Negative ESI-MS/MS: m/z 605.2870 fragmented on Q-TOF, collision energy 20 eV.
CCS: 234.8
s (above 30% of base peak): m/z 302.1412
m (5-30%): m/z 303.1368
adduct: [2M-H]-
formula: C14H22FNO5
